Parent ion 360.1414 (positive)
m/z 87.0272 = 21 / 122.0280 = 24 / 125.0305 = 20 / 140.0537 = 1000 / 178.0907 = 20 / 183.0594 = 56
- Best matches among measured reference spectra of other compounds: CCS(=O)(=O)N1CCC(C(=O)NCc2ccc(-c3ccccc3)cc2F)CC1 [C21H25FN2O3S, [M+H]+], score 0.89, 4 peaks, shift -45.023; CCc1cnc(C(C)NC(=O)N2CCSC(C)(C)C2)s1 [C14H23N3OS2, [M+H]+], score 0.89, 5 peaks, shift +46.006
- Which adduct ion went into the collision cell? [M+H]+
- Formula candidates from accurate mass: C14H25Cl2F2N3O (-0.4 ppm), C15H25N3O3S2 (+1.1 ppm), C13H22FN7S2 (-5.8 ppm), C12H21N7O4S (-9.6 ppm); 73 CHNOPSFCl formulas within 10 ppm
- State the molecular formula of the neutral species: C15H25N3O3S2
- Which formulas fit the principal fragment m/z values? 183.0594 C8H11N2OS+, 140.0537 C7H10NS+
- rdbe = 5
- Putative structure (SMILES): CCc1cnc(C(C)NC(=O)N2CCC(C)(C)S(=O)(=O)CC2)s1
- Which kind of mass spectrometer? Bruker timsTOF Pro 2
- CE: 40 eV
- CCS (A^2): 179.9
